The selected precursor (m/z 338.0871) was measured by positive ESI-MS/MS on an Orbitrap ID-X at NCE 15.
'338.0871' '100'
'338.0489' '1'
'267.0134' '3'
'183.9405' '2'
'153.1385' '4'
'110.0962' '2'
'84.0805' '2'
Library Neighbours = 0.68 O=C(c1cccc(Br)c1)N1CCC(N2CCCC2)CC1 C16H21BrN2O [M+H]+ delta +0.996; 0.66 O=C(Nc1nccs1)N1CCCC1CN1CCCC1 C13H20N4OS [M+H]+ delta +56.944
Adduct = [M+H]+
Formula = C15H20BrN3O
Fragments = 267.0134 C11H12BrN2O+, 153.1385 C9H17N2+
Diagnostic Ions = 84.0805 = tetrahydropyridinium (piperidine type)
Class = Organoheterocyclic compounds > Pyridines and derivatives > Pyridinecarboxylic acids and derivatives
Smiles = O=C(c1cncc(Br)c1)N1CCC(N2CCCC2)CC1
